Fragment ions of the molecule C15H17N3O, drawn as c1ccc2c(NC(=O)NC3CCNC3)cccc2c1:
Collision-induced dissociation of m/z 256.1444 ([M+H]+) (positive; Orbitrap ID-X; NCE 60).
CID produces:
{"mz_values": [145.065, 144.081, 142.066, 115.055, 113.071, 87.092, 70.065, 68.050, 59.061, 43.054], "intensity_values": [3, 6, 9, 7, 3, 28, 100, 4, 2, 2], "annotation": ["", "C10H10N+", "C10H8N+", "", "C5H9N2O+", "C4H11N2+", "C4H8N+", "C4H6N+", "C2H7N2+", "C3H7+"]}
